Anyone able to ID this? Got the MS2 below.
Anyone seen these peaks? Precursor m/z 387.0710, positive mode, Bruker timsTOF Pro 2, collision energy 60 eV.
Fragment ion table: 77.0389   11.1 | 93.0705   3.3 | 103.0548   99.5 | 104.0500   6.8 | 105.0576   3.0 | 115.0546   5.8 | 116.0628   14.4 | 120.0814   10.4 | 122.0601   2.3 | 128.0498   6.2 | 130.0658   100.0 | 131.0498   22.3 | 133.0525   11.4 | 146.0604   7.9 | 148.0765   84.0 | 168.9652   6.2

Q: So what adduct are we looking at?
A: [M+H]+
Q: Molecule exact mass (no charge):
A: 386.0630
Q: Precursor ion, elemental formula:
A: C19H20BrN2O2+
Q: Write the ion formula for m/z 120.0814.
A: C8H10N+
Q: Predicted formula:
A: C19H19BrN2O2
Q: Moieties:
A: amide, benzene ring, pyridine, aryl bromide
Q: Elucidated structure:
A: O=C(NC1CCCc2[nH]c(=O)ccc21)C1(c2cccc(Br)c2)CC1
